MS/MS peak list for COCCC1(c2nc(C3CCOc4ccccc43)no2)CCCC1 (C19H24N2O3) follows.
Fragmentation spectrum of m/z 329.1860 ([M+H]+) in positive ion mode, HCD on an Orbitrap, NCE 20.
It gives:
329.186 55 <C19H25N2O3+>, 297.160 23 <C18H21N2O2+>, 176.071 5 <C10H10NO2+>, 158.060 43 <C10H8NO+>, 155.107 10, 140.107 11, 133.065 100 <C9H9O+>, 127.112 33 <C8H15O+>, 95.085 71 <C7H11+>
